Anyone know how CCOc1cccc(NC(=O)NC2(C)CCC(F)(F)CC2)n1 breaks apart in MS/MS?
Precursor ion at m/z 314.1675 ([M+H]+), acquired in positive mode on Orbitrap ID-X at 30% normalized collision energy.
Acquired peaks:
111.055 21 C5H7N2O+; 113.076 3 C7H10F+; 137.034 20 C6H5N2O2+; 139.087 37 C7H11N2O+
154.061 13 C6H8N3O2+; 165.066 59 C8H9N2O2+; 182.092 100 C8H12N3O2+; 314.168 5 C15H22F2N3O2+
